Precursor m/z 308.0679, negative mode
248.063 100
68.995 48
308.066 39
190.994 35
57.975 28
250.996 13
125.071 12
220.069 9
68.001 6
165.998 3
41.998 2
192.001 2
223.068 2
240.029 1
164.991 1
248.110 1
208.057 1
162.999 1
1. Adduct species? [M-H]-
2. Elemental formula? C11H14F3N3O2S
3. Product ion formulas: 248.063 C9H9F3N3O2-; 68.995 CF3-; 68.001 C2N2O-; 57.975 CNS-
4. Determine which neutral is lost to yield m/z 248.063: C2H4S
5. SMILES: CC(C)(C)C(=O)NC1(C(F)(F)F)N=C2SCCN2C1=O
6. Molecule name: 2,2-dimethyl-N-[5-oxo-6-(trifluoromethyl)-2,3,5,6-tetrahydroimidazo[2,1-b][1,3]thiazol-6-yl]propanamide
7. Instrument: Orbitrap ID-X
8. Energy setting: NCE 20/30/60 merged
